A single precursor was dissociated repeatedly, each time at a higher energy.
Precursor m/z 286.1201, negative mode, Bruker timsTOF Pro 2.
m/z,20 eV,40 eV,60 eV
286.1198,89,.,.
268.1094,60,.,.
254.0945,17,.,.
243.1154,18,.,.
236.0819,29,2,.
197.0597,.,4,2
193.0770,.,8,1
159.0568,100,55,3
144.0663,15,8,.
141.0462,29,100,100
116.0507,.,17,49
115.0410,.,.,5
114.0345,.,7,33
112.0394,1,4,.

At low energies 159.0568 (C9H7N2O-) dominates the spectrum; 141.0462 (C9H5N2-) does so at high energies.
{"adduct": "[M-H]-", "formula": "C15H17N3O3", "smiles": "COC1CC(C(N)=O)N(C(=O)c2cccc3cc[nH]c23)C1", "name": "(2S,4S)-1-(1H-indole-7-carbonyl)-4-methoxypyrrolidine-2-carboxamide"}
